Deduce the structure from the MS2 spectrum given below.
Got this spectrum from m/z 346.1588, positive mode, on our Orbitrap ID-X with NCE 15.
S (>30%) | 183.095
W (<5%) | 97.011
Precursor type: [M+H]+
What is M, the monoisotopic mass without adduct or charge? 345.1511
Which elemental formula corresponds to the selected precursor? C18H24N3O2S+
m/z 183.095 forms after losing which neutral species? C9H9NO2
So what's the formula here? C18H23N3O2S
Q: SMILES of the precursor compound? CCOc1ccc(NC(=O)N2CCN(Cc3ccsc3)CC2)cc1
